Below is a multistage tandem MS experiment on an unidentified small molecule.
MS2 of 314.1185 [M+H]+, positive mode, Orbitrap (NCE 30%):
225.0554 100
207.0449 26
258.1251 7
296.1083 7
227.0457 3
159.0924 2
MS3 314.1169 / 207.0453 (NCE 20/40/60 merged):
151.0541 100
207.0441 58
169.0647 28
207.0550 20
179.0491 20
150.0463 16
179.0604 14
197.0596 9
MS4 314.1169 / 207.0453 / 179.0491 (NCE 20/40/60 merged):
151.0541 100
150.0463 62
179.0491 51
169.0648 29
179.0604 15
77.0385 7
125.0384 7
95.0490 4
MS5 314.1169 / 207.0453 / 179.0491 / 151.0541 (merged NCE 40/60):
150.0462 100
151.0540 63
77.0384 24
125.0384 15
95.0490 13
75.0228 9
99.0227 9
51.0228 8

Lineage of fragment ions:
C21H16NO2+, minus C7H9N gives C14H7O2+, minus CO gives C13H7O+, minus CO gives C12H7+
1. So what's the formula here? C21H15NO2
2. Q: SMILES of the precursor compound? Cc1cccc(NC(=O)c2cccc3c2C(=O)c2ccccc2-3)c1
